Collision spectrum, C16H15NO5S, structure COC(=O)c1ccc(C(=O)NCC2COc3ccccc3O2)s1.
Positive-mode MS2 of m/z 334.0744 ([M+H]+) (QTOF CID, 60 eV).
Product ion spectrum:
High [above 30% of base peak]	168.9961 [C7H5O3S+]
Mid [5-30%]	77.0391 [C6H5+]; 85.0113 [C4H5S+]; 97.9826 [C4H2OS+]; 110.9903 [C5H3OS+]; 113.0066 [C5H5OS+]; 125.9780 [C5H2O2S+]; 141.0017 [C6H5O2S+]
Low [below 5%]	84.9739; 103.0561; 109.9827 [C5H2OS+]; 170.9921
CCS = 175.2
